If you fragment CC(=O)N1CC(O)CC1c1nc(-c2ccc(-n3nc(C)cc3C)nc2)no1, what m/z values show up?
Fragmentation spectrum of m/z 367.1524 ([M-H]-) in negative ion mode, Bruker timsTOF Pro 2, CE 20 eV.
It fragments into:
98.0214 : 0.047
100.0397 : 0.073 C4H6NO2-
154.0507 : 0.120
266.1052 : 1.000 C14H12N5O-
266.1428 : 0.033 C15H16N5-
279.1207 : 0.033
295.1072 : 0.113
308.1136 : 0.040 C16H14N5O2-
325.1425 : 0.079 C16H17N6O2-
367.1581 : 0.091
Collision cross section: 199.1
